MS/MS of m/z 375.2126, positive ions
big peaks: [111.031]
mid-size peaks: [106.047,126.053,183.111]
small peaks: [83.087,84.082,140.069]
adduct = [M+H]+
candidate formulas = C16H25F3N6O (+3.0 ppm), C17H33ClF2O4 (+4.8 ppm), C16H33F2O5P (+5.2 ppm), C18H34ClF3S (+8.4 ppm); 57 CHNOPSFCl formulas within 10 ppm
formula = C16H25F3N6O
fragments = 126.053 C4H7F3N+; 111.031 C3H3N4O+; 106.047 C4H6F2N+
smiles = CC1CN(C(=O)Nc2ncn(C3CCCCC3)n2)CCN1CC(F)(F)F
name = N-(1-cyclohexyl-1H-1,2,4-triazol-3-yl)-3-methyl-4-(2,2,2-trifluoroethyl)piperazine-1-carboxamide
instrument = Bruker timsTOF Pro 2
collision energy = 60 eV
ccs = 194.7
